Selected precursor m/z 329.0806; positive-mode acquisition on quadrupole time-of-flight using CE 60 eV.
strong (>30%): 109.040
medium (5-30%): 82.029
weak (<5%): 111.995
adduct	[M+H]+
formula	C16H13ClN4O2
smiles	Cn1cc(C(=O)Nc2ccc(Oc3ccc(Cl)cn3)cc2)cn1
